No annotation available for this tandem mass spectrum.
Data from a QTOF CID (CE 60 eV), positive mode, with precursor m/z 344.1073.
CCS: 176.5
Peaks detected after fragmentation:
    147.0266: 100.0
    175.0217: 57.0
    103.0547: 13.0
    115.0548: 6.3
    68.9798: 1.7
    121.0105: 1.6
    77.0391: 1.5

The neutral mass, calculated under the [M+H]+ assumption, is 344.1073 - 1.0073 = 343.1000 Da.
Taking C17H17N3O3S from the 80 candidates at 10 ppm (+2.8 ppm error, RDBE 11).
Major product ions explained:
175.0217 C10H7OS+, loss of C7H11N3O2
147.0266 C9H7S+, loss of C8H11N3O3
The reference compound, Cc1noc(C2CC(O)CN2C(=O)c2sc3ccccc3c2C)n1, has the formula C17H17N3O3S.
